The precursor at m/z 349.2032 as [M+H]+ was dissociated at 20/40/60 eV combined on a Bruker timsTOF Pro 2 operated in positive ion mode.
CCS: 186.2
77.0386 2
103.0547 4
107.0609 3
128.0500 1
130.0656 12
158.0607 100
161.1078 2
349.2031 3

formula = C21H24N4O
fragments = 158.0607 C10H8NO+, 130.0656 C9H8N+
smiles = CN(C(=O)c1cn(C)c2ccccc12)C1CCN(c2ccccn2)CC1
